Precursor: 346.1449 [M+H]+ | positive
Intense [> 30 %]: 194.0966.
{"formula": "C22H19NO3", "smiles": "COC(=O)c1ccccc1OC(=Nc1ccc(C)cc1)c1ccccc1", "instrument": "Orbitrap ID-X", "collision_energy": "NCE 15%"}
